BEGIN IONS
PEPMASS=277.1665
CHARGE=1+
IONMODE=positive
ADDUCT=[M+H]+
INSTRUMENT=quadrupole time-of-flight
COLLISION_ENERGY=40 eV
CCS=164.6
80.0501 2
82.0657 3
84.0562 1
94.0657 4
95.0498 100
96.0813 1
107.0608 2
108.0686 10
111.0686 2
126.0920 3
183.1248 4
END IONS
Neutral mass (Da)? 276.1586. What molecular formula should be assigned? C14H20N4O2. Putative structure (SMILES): COC1CN(Cc2ccc(C)o2)CC1c1cn(C)nn1.
